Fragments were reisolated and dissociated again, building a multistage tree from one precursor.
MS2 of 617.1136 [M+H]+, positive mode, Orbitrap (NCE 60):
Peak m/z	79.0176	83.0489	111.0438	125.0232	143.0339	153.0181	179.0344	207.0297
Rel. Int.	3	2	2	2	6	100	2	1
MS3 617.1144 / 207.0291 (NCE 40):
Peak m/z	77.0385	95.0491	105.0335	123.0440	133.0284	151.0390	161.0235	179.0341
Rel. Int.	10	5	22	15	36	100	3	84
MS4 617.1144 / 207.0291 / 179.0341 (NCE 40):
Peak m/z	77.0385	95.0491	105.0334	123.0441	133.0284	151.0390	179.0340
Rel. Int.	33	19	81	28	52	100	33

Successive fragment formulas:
C28H25O16+, minus C18H18O11 gives C10H7O5+, minus CO gives C9H7O4+
Q: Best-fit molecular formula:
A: C28H24O16
Q: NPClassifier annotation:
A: Shikimates and Phenylpropanoids > Flavonoids
Q: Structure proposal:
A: Oc1c(O)cc(-c2oc3cc(O)cc(O)c3c(=O)c2OC2OC(C)C(O)C(O)C2OC(=O)c2cc(O)c(O)c(O)c2)cc1O
Q: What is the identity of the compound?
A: Gallomyricitrin
